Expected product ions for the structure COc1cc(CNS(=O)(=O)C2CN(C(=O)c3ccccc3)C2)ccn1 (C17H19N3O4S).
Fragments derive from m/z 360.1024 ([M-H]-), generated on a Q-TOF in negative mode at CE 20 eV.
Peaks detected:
64.9704	85	HO2S-
120.0459	632	C7H6NO-
160.0772	339	C10H10NO-
163.0868	50
201.0344	260
296.1409	36
360.1034	999	C17H18N3O4S-
